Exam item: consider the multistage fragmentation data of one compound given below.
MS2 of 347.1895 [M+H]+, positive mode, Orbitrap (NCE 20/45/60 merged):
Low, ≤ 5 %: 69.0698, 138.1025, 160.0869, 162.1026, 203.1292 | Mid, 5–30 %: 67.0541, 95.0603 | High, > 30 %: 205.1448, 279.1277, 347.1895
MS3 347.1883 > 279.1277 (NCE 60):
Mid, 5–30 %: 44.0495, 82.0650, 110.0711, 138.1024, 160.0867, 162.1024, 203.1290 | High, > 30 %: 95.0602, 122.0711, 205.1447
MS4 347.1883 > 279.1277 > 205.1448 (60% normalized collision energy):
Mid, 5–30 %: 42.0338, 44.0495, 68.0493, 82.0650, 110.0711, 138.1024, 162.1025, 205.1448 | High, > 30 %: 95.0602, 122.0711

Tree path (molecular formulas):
C18H27N4OS+ -(C5H8)-> C13H19N4OS+ -(C2H2OS)-> C11H17N4+
1. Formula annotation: C18H26N4OS
2. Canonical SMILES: Cc1ccc(N2CC3CN(C(=O)CSC4CCCC4)CC3C2)nn1
